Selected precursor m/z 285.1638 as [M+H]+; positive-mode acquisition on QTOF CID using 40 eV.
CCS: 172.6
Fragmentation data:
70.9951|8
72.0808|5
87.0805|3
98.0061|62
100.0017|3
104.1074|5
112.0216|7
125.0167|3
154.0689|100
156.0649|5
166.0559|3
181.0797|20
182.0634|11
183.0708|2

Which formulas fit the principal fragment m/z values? 181.0797 C9H13N2S+; 154.0689 C8H12NS+; 98.0061 C4H4NS+. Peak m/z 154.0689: C8H12NS+. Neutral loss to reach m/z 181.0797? C5H12O2. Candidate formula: C14H24N2O2S. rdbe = 4. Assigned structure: CCC(COC)NC(=O)Cc1csc(C(C)(C)C)n1.
